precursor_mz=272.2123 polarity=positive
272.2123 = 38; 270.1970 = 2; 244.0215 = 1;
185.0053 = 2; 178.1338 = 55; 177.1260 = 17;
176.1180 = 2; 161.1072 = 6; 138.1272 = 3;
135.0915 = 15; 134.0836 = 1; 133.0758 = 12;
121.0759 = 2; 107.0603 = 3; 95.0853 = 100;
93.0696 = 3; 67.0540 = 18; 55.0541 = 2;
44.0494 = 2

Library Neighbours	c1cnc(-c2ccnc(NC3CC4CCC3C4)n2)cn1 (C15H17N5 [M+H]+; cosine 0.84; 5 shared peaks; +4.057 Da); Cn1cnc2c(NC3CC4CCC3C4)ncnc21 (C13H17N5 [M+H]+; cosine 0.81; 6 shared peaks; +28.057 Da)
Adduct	[M+H]+
Candidate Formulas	C17H25N3 (+0.6 ppm), C7H23F2N9 (+2.1 ppm), C14H26FN3O (-3.6 ppm)
Formula	C17H25N3
Groups	tertiary amine; aniline nitrogen; benzene ring; piperazine
Smiles	Nc1ccc(N2CCN(C3CC4CCC3C4)CC2)cc1
Instrument	Orbitrap ID-X
Collision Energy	NCE 45
